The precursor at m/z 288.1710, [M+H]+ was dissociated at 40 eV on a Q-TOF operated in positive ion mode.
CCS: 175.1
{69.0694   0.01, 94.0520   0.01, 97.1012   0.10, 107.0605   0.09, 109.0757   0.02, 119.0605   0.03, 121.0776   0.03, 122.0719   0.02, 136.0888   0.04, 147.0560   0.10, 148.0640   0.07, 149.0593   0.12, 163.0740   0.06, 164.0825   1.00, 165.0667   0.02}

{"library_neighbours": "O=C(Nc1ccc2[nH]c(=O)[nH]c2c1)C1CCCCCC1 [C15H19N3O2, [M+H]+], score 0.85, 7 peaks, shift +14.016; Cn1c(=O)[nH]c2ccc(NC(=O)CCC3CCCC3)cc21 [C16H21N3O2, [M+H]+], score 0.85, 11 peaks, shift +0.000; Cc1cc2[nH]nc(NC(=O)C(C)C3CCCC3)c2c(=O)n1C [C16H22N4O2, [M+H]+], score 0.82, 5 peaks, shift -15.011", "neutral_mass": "287.1634", "candidate_formulas": "C9H21N9S (-1.2 ppm), C16H21N3O2 (+1.2 ppm), C13H25ClF3N (+3.3 ppm), C10H23F2N3O4 (-6.8 ppm); 14 CHNOPSFCl formulas within 10 ppm", "formula": "C16H21N3O2", "precursor_ion": "C16H22N3O2+", "fragments": "164.0825 C8H10N3O+, 148.0640 C8H8N2O+, 147.0560 C8H7N2O+, 136.0888 C7H10N3+, 121.0776 C7H9N2+, 119.0605 C7H7N2+, 107.0605 C6H7N2+, 97.1012 C7H13+", "groups": "amide; benzene ring; imidazole", "smiles": "Cn1c(=O)[nH]c2ccc(NC(=O)C3CCCCCC3)cc21"}
